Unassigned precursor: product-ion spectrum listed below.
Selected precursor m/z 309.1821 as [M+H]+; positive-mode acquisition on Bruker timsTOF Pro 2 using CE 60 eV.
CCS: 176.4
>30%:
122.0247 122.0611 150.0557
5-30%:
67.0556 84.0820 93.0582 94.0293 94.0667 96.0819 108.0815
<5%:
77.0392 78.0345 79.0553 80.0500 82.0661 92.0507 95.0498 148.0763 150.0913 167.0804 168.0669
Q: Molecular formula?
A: C16H24N2O4
Q: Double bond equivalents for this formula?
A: 6
Q: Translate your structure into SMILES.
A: c1(C(=O)N2CC(COC)OC(C)(C)C2)coc(C2CCC2)n1
